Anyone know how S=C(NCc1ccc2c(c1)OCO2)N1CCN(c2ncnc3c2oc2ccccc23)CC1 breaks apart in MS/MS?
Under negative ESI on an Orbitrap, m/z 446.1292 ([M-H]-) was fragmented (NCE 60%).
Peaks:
184.051 100 C10H6N3O-
253.109 16 C14H13N4O-
118.030 3 C7H4NO-
187.051 2
